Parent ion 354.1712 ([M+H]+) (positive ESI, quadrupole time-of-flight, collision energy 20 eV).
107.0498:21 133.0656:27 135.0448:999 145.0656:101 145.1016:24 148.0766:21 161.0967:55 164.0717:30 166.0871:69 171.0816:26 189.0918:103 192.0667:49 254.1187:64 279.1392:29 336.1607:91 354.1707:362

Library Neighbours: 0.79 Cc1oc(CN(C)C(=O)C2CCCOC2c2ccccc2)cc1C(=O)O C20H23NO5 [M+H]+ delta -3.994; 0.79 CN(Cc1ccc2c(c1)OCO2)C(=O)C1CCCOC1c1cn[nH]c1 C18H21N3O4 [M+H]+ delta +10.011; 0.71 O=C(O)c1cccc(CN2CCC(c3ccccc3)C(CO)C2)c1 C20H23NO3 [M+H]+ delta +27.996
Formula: C21H23NO4
Fragments: 336.1607 C21H22NO3+; 189.0918 C12H13O2+; 166.0871 C9H12NO2+; 145.0656 C10H9O+; 135.0448 C8H7O2+
Smiles: CN(Cc1ccc(C(=O)O)cc1)C(=O)C1CCCOC1c1ccccc1
